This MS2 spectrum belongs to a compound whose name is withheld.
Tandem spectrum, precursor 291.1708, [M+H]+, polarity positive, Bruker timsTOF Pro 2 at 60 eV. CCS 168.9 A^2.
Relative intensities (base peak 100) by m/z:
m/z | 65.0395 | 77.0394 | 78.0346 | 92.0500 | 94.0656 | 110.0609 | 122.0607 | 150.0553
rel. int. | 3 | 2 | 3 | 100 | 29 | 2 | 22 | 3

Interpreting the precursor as [M+H]+ gives M = 291.1708 - 1.0073, i.e. 290.1635 Da.
Mass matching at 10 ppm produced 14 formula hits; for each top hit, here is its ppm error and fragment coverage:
C9H22N8OS -0.7 ppm, 100%
C16H22N2O3 +1.7 ppm, 100%
C10H23N6O2P +5.2 ppm, 98%
Tied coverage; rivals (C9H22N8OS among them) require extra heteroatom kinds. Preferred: C16H22N2O3, +1.7 ppm, RDBE 7.
Observed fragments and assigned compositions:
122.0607 C7H8NO+, loss of C9H15NO2
94.0656 C6H8N+, loss of C10H15NO3
92.0500 C6H6N+, loss of C10H17NO3
78.0346 C5H4N+, loss of C11H19NO3
65.0395 C5H5+, loss of C11H18N2O3
Candidate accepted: O=c1c(C)cccn1CC(=O)N1CCC2(CCCOC2)C1, C16H22N2O3.
